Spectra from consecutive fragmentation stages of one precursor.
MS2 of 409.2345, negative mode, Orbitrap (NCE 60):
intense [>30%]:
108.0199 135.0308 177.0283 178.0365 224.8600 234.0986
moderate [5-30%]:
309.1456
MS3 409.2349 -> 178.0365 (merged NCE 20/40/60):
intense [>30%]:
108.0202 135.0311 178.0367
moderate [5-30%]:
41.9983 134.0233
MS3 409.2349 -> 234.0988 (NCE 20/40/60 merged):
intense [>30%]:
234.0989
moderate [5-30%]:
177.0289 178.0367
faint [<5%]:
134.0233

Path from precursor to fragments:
C22H29N6O2- -(C16H25N)-> C6H4N5O2-
C22H29N6O2- -(C12H17N)-> C10H12N5O2-
{"adduct": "[M-H]-", "formula": "C22H30N6O2", "smiles": "CCCCOc1nc(N)c2c(n1)N(Cc1cccc(CN3CCCC3)c1)CC(=O)N2", "name": "Vesatolimod"}
